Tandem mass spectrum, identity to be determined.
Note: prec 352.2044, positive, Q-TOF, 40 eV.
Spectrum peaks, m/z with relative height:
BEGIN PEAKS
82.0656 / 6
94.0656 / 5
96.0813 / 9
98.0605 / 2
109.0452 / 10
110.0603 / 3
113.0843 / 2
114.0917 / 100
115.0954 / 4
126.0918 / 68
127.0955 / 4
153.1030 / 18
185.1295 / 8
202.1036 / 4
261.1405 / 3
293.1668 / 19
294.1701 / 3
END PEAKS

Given [M+H]+, one obtains M = 352.2044 - 1.0073 = 351.1971 Da.
Taking C18H26FN3O3 from the 34 candidates at 10 ppm (+3.7 ppm error, RDBE 7).
Fragments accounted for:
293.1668 C16H22FN2O2+, loss of C2H5NO
185.1295 C9H17N2O2+, loss of C9H10FNO
126.0918 C7H12NO+, loss of C11H15FN2O2
114.0917 C6H12NO+, loss of C12H15FN2O2
109.0452 C7H6F+, loss of C11H21N3O3; fluorobenzyl
96.0813 C6H10N+, loss of C12H17FN2O3
82.0656 C5H8N+, loss of C13H19FN2O3
Fragmentation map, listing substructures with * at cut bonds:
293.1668 *C1(COC)CCCN1CC(=O)N(C)Cc1ccccc1F
185.1295 *CN1CCCC1(COC)C(=O)NC
126.0918 *CN1CCCC1(*)COC
114.0917 *N1CCCC1(*)COC
Spectrum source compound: C1CN(CC(=O)N(C)Cc2ccccc2F)C(COC)(C(=O)NC)C1, C18H26FN3O3.
